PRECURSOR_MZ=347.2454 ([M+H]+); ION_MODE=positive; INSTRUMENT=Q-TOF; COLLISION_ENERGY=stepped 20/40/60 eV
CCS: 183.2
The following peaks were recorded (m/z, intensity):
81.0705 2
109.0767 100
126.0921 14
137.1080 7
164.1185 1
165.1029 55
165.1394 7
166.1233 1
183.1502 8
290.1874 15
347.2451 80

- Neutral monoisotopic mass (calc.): 346.2369
- Exercise: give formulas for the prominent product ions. 290.1874 C16H24N3O2+, 165.1029 C9H13N2O+, 109.0767 C6H9N2+
- m/z 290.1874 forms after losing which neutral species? C3H7N
- Assigned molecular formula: C19H30N4O2
- Functional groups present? amide; pyrazole
- Compound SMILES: Cc1n[nH]c(C)c1CC(C)C(=O)NC1CCCC(C(=O)NC2CC2)C1
